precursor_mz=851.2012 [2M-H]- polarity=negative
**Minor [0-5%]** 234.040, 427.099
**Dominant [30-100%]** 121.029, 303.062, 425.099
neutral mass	426.1050
formula	C22H19FN2O4S
fragments	121.029 C7H5O2-
smiles	c1c(O)ccc2c1OCCN(C(=O)c1sc(NC(=O)c3cccc(F)c3)cc1C)C2
name	3-fluoro-N-[5-(8-hydroxy-2,3,4,5-tetrahydro-1,4-benzoxazepine-4-carbonyl)-4-methylthiophen-2-yl]benzamide
instrument	Bruker timsTOF Pro 2
collision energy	60 eV
ccs	271.9
